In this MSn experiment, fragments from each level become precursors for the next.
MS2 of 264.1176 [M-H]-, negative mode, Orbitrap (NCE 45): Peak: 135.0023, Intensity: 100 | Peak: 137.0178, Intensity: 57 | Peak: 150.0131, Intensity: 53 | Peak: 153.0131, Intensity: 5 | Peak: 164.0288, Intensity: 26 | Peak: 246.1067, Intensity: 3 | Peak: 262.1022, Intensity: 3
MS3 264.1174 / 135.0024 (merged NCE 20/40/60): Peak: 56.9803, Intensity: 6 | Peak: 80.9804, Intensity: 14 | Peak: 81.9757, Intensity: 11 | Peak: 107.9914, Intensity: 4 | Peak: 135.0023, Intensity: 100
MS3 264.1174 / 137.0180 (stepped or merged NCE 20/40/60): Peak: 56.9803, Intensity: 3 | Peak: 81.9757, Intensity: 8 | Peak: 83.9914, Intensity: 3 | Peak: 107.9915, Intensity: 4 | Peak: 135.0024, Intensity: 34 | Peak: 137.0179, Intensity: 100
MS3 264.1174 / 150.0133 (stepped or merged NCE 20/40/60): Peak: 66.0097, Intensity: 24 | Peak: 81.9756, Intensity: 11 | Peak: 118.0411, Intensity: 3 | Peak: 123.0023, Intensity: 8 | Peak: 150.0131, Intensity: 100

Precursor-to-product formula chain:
C13H18N3OS-, minus C7H15NO gives C6H3N2S-
C13H18N3OS-, minus C7H13NO gives C6H5N2S-
C13H18N3OS-, minus C7H14O gives C6H4N3S-
Neutral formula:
C13H19N3OS
Putative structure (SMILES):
CC(C)(C)CC(O)CNc1ncnc2ccsc12
